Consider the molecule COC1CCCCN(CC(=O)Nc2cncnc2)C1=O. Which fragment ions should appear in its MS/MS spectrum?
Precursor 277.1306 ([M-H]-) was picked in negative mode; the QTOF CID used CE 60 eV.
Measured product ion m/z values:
Large [>30%]	94.0415 [C4H4N3-]
Medium [5-30%]	67.0307 [C3H3N2-] 134.0354 [C6H4N3O-]
Collision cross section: 166.8
